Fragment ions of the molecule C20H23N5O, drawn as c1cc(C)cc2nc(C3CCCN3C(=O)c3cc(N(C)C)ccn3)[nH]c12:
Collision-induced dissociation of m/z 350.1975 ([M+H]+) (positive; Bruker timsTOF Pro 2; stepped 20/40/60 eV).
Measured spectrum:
121.0765 305 C7H9N2+
149.0716 45 C8H9N2O+
166.0980 114 C8H12N3O+
169.0763 48 C11H9N2+
170.0843 373 C11H10N2+
183.0922 60 C12H11N2+
185.1078 999 C12H13N2+
350.1984 714 C20H24N5O+
